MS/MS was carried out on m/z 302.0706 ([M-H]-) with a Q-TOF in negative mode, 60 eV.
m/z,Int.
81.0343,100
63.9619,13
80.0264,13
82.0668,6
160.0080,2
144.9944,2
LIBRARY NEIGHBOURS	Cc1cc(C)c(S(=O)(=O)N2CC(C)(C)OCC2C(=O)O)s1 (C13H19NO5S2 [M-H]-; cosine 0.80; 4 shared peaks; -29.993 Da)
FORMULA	C12H17NO6S
FRAGMENTS	81.0343 C5H5O-; 80.0264 C5H4O-; 63.9619 O2S-
SMILES	COCC1(C(=O)O)CCCN1S(=O)(=O)c1ccc(C)o1
